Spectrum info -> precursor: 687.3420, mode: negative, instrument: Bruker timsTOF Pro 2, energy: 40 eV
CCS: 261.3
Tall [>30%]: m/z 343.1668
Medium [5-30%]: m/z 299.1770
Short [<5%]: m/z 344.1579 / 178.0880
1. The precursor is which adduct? [2M-H]-
2. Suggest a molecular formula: C19H24N2O4
3. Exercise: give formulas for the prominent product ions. 343.1668 C19H23N2O4-, 299.1770 C18H23N2O2-
4. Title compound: 4-{[1-(1-cyclopentyl-5-oxopyrrolidin-3-yl)-N-methylformamido]methyl}benzoic acid
5. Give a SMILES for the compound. CN(Cc1ccc(C(=O)O)cc1)C(=O)C1CC(=O)N(C2CCCC2)C1
